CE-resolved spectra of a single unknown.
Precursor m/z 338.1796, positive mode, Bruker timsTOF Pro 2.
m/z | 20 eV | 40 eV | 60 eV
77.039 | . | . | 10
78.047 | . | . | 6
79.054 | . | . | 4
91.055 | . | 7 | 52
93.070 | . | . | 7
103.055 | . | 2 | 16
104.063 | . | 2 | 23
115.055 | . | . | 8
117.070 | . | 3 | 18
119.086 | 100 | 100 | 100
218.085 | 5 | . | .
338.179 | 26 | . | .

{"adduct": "[M+H]+", "fragments": "119.086 C9H11+, 117.070 C9H9+, 104.063 C8H8+, 103.055 C8H7+, 91.055 C7H7+, 77.039 C6H5+", "formula": "C18H27NO3S", "smiles": "CCc1cccc(CN(CC2CCCO2)C2CCS(=O)(=O)C2)c1"}
